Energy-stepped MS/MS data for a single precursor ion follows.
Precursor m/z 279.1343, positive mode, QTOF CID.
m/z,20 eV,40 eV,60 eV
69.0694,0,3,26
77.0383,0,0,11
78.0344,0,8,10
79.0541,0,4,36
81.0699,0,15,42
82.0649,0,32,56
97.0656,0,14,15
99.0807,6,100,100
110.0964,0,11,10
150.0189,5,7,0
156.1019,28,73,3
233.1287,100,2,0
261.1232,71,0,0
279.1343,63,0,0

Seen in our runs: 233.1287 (C13H17N2O2+) tops the low-energy scan, 99.0807 (C6H11O+) tops the high-energy scan.
ADDUCT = [M+H]+
FRAGMENTS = 261.1232 C14H17N2O3+, 233.1287 C13H17N2O2+, 156.1019 C8H14NO2+, 110.0964 C7H12N+, 99.0807 C6H11O+, 97.0656 C6H9O+, 82.0649 C5H8N+, 81.0699 C6H9+
FORMULA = C14H18N2O4
SMILES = CN(CC1CCOCC1)C(=O)c1ccc(C(=O)O)nc1
NAME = 5-{methyl[(oxan-4-yl)methyl]carbamoyl}pyridine-2-carboxylic acid
